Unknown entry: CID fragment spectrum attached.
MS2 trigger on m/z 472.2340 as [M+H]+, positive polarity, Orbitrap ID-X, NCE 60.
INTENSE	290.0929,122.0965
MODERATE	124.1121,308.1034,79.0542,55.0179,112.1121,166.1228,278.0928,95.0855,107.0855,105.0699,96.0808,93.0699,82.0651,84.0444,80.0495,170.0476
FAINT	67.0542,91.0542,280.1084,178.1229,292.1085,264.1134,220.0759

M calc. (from [M+H]+): 472.2340 - 1.0073 = 471.2267 Da
Candidates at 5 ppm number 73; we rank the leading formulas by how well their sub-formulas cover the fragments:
C27H29N5O3 -0.7 ppm, 100%
C18H31FN9O3P -0.9 ppm, 100%
C19H31ClFN9O2 -1.3 ppm, 100%
Fragment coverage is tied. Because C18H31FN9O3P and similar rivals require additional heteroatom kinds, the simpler C27H29N5O3 is chosen (-0.7 ppm; RDBE 16).
Interpreting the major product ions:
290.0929 C17H12N3O2+, loss of C10H18N2O
278.0928 C16H12N3O2+, loss of C11H18N2O
166.1228 C10H16NO+, loss of C17H14N4O2
124.1121 C8H14N+, loss of C19H16N4O3
122.0965 C8H12N+, loss of C19H18N4O3
112.1121 C7H14N+, loss of C20H16N4O3
95.0855 C7H11+, loss of C20H19N5O3
79.0542 C6H7+, loss of C21H23N5O3
55.0179 C3H3O+, loss of C24H27N5O2
Rough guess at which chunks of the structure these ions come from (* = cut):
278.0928 *c1c(C(N)=O)c(-c2ccc(Oc3ccccc3)cc2)nn1*
166.1228 *CC(*)C1CCN(C(=O)C=C)CC1
79.0542 *c1ccccc1
55.0179 *C(=O)C=C
Can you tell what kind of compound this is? Diphenylethers
These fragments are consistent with Zanubrutinib, C27H29N5O3 (C=CC(=O)N1CCC(C2CCNc3c(C(N)=O)c(-c4ccc(Oc5ccccc5)cc4)nn32)CC1).
